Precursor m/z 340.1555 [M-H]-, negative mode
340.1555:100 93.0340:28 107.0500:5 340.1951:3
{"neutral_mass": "341.1627", "formula": "C20H23NO4", "fragments": "107.0500 C7H7O-, 93.0340 C6H5O-", "smiles": "CC1CN(CCOc2cccc(C(=O)O)c2)CC(c2ccccc2)O1", "instrument": "Orbitrap ID-X", "collision_energy": "NCE 20"}
